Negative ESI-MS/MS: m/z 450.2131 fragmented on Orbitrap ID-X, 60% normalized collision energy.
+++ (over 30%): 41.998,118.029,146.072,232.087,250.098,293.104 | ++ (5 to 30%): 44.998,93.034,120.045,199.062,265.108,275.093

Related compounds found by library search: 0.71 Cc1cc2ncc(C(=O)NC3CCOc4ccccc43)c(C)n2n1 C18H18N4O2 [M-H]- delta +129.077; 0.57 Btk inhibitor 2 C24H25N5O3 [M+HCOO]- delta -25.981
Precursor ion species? [M+HCOO]-
So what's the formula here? C23H27N5O2
Major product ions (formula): 293.104 C16H13N4O2-, 265.108 C15H13N4O-, 250.098 C15H12N3O-, 146.072 C8H8N3-, 120.045 C7H6NO-, 118.029 C7H4NO-, 93.034 C6H5O-, 41.998 CNO-
Determine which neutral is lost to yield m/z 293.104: C8H15NO2
Structure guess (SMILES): Cc1cc(C(=O)NC2CC3(CCN(C)CC3)Oc3ccccc32)c2c(C)[nH]nc2n1
